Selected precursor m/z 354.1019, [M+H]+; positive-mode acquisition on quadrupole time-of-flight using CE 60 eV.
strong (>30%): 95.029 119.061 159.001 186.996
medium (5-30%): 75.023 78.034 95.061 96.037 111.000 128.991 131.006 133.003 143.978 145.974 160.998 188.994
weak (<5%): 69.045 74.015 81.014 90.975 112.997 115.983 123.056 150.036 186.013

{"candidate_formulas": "C16H17ClFN3O3 (+1.1 ppm), C25H11N3 (-1.9 ppm), C12H21ClF4NO2P (+3.3 ppm), C22H12FN3O (-5.1 ppm), C9H11F4N9O2 (-7.3 ppm); 98 CHNOPSFCl formulas within 10 ppm", "formula": "C16H17ClFN3O3", "name": "2-[(4R)-1-(3-chloro-2-fluoro-5-methoxybenzoyl)-4-methoxypyrrolidin-2-yl]-1H-imidazole", "smiles": "COc1cc(Cl)c(F)c(C(=O)N2CC(OC)CC2c2ncc[nH]2)c1"}
